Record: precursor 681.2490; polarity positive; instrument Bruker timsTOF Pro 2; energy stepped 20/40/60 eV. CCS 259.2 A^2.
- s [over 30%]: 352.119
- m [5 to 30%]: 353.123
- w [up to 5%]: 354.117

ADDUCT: [2M+Na]+
NEUTRAL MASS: 329.1295
FORMULA: C18H20ClN3O
FRAGMENTS: 352.119 C18H20ClN3NaO+
